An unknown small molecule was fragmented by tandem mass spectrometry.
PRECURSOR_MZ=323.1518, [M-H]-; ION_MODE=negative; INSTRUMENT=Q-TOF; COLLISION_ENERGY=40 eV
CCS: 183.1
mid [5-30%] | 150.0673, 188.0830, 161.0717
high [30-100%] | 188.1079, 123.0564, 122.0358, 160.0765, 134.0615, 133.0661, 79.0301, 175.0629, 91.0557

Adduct [M-H]- -> M = 323.1518 + 1.0073 = 324.1591 Da
Elemental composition C18H20N4O2 (+1.4 ppm, RDBE 11), picked from 35 formulas within 10 ppm.
Subformula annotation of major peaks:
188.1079 C12H14NO-, loss of C6H5N3O
160.0765 C10H10NO-, loss of C8H9N3O
134.0615 C8H8NO-, loss of C10H11N3O
133.0661 C9H9O-, loss of C9H10N4O
123.0564 C6H7N2O-, loss of C12H12N2O
122.0358 C5H4N3O-, loss of C13H15NO
79.0301 C4H3N2-, loss of C14H16N2O2
Result: 2-methyl-N-[1-(pyrimidine-5-carbonyl)piperidin-4-yl]benzamide | C18H20N4O2 | Cc1ccccc1C(=O)NC1CCN(C(=O)c2cncnc2)CC1
